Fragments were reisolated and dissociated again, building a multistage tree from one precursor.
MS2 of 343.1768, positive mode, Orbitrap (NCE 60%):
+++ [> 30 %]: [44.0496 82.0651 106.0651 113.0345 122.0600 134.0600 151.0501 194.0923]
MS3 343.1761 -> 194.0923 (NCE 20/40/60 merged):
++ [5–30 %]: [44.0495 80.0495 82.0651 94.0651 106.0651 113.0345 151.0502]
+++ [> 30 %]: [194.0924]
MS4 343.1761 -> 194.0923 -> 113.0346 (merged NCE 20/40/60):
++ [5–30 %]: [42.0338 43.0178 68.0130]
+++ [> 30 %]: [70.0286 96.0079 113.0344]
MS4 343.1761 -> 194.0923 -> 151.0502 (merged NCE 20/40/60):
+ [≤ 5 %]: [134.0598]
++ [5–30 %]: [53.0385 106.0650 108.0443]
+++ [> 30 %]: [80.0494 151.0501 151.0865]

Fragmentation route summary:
C18H23N4O3+ -(C9H11NO)-> C9H12N3O2+ -(C5H7N)-> C4H5N2O2+
C18H23N4O3+ -(C9H11NO)-> C9H12N3O2+ -(C2H5N)-> C7H7N2O2+
- The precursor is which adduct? [M+H]+
- Determine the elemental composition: C18H22N4O3
- 2D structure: C1CN(CC(=O)Nc2cc(C)cc(C)c2)CC1c1cc(=O)[nH]c(=O)[nH]1
